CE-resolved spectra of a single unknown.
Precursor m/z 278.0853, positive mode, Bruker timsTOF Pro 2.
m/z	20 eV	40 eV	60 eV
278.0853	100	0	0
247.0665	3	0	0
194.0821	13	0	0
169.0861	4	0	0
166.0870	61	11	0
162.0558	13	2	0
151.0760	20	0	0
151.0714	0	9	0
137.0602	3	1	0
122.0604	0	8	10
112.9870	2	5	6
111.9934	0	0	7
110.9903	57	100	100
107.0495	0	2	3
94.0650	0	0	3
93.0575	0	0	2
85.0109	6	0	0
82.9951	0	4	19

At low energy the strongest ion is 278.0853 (C14H16NO3S+), but at high energy 110.9903 (C5H3OS+) outgrows it.
Adduct	[M+H]+
Fragments	194.0821 C10H12NO3+; 166.0870 C9H12NO2+; 162.0558 C9H8NO2+; 151.0760 C9H11O2+; 122.0604 C7H8NO+; 110.9903 C5H3OS+; 82.9951 C4H3S+
Formula	C14H15NO3S
Smiles	COc1cc(C)c(NC(=O)c2cccs2)cc1OC
